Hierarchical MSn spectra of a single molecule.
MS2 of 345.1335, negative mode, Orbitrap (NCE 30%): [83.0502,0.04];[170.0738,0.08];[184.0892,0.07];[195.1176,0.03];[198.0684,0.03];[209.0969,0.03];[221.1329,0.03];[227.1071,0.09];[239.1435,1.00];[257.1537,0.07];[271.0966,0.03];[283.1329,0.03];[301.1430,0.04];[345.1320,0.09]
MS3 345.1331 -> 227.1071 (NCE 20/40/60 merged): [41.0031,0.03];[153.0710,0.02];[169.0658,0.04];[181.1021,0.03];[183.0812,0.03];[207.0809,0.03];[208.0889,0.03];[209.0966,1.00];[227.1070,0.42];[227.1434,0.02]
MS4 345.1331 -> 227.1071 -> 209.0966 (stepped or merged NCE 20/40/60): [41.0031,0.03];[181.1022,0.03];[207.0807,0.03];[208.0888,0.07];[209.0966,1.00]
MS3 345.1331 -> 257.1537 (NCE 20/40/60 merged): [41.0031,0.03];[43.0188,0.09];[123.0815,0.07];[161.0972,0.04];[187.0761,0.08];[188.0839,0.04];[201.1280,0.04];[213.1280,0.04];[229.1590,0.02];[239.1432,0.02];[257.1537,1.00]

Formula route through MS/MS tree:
C19H21O6- -(C4H6O4)-> C15H15O2- -(H2O)-> C15H13O-
C19H21O6- -(C2O4)-> C17H21O2-
Adduct: [M-H]-
Formula: C19H22O6
Class: Diterpenoids
Np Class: Terpenoids / Diterpenoids / Gibberellins
Smiles: C=C1CC23CC1C(O)CC2C12C=CC(O)C(C)(C(=O)O1)C2C3C(=O)O
Name: Gibberellin A30
